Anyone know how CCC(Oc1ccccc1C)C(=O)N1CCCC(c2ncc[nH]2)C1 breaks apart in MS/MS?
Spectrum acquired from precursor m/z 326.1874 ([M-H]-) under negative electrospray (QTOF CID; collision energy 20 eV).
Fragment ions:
HIGH [>30%]: 107.0505 [C7H7O-] 326.1881 [C19H24N3O2-] | MID [5-30%]: 150.1037 [C8H12N3-] 218.1302 [C12H16N3O-]
